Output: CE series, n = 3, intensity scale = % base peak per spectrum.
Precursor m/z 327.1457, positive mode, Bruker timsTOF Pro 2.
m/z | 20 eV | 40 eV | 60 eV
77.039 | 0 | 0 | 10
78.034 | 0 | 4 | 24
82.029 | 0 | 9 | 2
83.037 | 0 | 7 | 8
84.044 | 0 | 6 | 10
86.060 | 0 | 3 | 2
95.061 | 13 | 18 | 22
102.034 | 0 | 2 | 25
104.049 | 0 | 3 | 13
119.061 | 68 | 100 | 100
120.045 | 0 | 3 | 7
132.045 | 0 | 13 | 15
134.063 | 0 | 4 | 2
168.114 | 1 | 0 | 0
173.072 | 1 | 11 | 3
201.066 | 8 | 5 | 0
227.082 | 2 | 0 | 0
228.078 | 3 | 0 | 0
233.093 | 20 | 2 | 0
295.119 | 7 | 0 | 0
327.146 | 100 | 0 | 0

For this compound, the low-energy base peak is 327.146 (C17H19N4O3+) and the high-energy base peak is 119.061 (C7H7N2+).
{"adduct": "[M+H]+", "fragments": "233.093 C12H13N2O3+, 173.072 C10H9N2O+, 132.045 C8H6NO+, 119.061 C7H7N2+, 104.049 C7H6N+, 102.034 C7H4N+, 95.061 C5H7N2+, 84.044 C4H6NO+", "formula": "C17H18N4O3", "smiles": "COC1CC(c2ncc[nH]2)N(C(=O)COc2ccccc2C#N)C1", "name": "2-{2-[(4R)-2-(1H-imidazol-2-yl)-4-methoxypyrrolidin-1-yl]-2-oxoethoxy}benzonitrile"}
